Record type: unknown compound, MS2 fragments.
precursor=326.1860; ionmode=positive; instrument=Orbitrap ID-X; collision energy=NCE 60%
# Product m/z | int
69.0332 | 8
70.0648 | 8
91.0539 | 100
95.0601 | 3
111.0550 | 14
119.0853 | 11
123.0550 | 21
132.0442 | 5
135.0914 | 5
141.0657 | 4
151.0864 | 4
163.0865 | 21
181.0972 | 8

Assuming [M+H]+, subtracting the adduct gives 326.1860 - 1.0073 = 325.1787 Da for the neutral.
13 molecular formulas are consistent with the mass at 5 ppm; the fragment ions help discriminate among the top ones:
C19H23N3O2 -0.9 ppm, 100%
C14H24ClN7 +1.7 ppm, 71%
C12H23N9S -3.0 ppm, 63%
C12H20FN9O +3.8 ppm, 94%
C16H24FN3O3 -4.4 ppm, 100%
Equal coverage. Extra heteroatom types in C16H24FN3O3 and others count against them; C19H23N3O2 stands (-0.9 ppm, RDBE 10).
Peak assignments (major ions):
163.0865 C9H11N2O+, loss of C10H13NO
135.0914 C8H11N2+, loss of C11H13NO2
132.0442 C8H6NO+, loss of C11H18N2O
123.0550 C6H7N2O+, loss of C13H17NO
119.0853 C9H11+, loss of C10H13N3O2
111.0550 C5H7N2O+, loss of C14H17NO
91.0539 C7H7+, loss of C12H17N3O2; benzyl/tropylium
70.0648 C4H8N+, loss of C15H16N2O2
69.0332 C4H5O+, loss of C15H19N3O
Output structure CCC(C(=O)N1CC(Cn2nc(C)ccc2=O)C1)c1ccccc1, formula C19H23N3O2.
